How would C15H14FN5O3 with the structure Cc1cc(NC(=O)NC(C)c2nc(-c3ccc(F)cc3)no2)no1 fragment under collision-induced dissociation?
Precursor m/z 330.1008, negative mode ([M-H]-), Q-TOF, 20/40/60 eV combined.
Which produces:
Medium (5-30%) | 82.0301 [C4H4NO-], 97.0409 [C4H5N2O-], 139.0381, 166.0625 [C7H8N3O2-]
Tall (above 30% of base peak) | 111.0206
CCS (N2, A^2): 185.9
